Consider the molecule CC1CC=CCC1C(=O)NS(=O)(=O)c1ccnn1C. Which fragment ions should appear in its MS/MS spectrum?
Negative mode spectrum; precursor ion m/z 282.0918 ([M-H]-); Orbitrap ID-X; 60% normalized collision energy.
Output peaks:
<p m="41.0029" h="21"/>
<p m="41.9981" h="641"/>
<p m="54.0345" h="355"/>
<p m="63.9620" h="20"/>
<p m="77.9651" h="171"/>
<p m="81.0454" h="999"/>
<p m="82.0168" h="67"/>
<p m="96.0563" h="39"/>
<p m="97.0404" h="354"/>
<p m="125.0353" h="40"/>
<p m="145.0073" h="355"/>
<p m="160.0182" h="495"/>
<p m="161.0022" h="82"/>
<p m="186.0338" h="76"/>
<p m="214.0288" h="109"/>
<p m="228.0445" h="361"/>
